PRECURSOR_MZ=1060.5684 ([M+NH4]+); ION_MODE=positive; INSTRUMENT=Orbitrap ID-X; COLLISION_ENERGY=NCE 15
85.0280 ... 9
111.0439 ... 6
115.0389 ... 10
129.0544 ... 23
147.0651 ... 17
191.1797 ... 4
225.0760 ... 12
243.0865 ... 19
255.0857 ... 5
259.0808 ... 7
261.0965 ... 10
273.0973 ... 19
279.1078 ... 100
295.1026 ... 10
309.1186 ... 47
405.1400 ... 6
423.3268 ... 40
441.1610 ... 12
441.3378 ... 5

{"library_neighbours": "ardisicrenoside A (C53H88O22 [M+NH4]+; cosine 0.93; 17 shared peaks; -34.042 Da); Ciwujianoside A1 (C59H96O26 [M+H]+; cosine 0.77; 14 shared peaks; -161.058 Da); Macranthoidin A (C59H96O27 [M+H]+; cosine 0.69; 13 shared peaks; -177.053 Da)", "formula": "C52H82O21", "class": "Prenol lipids / Terpene glycosides", "smiles": "C=C1CCC2(C(=O)OC3OC(CO)C(O)C(O)C3O)CCC3(C)C(=CCC4C5(C)CCC(OC6OC(CO)C(OC7OC(C)C(O)C(O)C7O)C(OC7OCC(O)C(O)C7O)C6O)C(C)(C)C5CCC43C)C2C1", "reported_from": "Euptelea polyandra"}
